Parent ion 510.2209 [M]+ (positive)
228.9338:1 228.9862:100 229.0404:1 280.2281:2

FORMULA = C26H41BrNO4+
PRECURSOR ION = C26H41BrNO4+
FRAGMENTS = 228.9862 C9H10BrO2+
GROUPS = methoxy, quaternary ammonium, benzene ring, morpholine, aryl bromide
SMILES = COc1cc(Br)c(C[N+]2(CCOCCC3CCC4CC3C4(C)C)CCOCC2)cc1OC
NAME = Pinaverium
INSTRUMENT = Orbitrap ID-X
COLLISION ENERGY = NCE 30%
